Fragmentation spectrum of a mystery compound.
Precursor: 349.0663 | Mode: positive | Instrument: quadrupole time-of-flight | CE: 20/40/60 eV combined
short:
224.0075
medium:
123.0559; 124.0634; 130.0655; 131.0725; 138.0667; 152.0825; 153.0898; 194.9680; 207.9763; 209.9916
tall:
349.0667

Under [M+H]+, neutral M equals 349.0663 - 1.0073 = 348.0590 Da.
Elemental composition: C15H17BrN4O, +1.3 ppm, RDBE 9.
Top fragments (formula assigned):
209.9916 C9H9BrN+, loss of C6H9N3O
207.9763 C9H7BrN+, loss of C6H11N3O
194.9680 C8H6BrN+, loss of C7H12N3O
152.0825 C7H10N3O+, loss of C8H8BrN
138.0667 C6H8N3O+, loss of C9H10BrN
131.0725 C9H9N+, loss of C6H9BrN3O
130.0655 C9H8N+, loss of C6H10BrN3O
124.0634 C6H8N2O+, loss of C9H10BrN2
123.0559 C6H7N2O+, loss of C9H11BrN2
Confirmed: C1CCC(c2cncc(Br)c2)N1c1cc(C)nc(OC)n1 (C15H17BrN4O).
